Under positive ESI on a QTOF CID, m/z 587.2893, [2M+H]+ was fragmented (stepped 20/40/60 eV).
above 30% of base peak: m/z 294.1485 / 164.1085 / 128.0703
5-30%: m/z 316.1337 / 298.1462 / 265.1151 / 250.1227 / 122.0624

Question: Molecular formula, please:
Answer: C19H19NO2
Question: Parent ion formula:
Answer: C38H39N2O4+
Question: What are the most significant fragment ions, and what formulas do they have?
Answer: 250.1227 C17H16NO+, 164.1085 C10H14NO+
Question: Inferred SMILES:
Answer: COc1ccc(C2(NC(=O)C3Cc4ccccc43)CC2)cc1
